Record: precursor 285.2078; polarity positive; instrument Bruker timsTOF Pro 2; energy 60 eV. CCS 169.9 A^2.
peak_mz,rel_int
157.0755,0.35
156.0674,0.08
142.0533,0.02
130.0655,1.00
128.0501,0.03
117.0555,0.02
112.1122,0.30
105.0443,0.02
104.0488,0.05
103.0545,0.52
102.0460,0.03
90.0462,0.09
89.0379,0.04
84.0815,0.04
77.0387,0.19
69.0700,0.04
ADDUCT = [M+H]+
FORMULA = C17H24N4
SMILES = c1cn(-c2ccc(CNCCN3CCCCC3)cc2)cn1
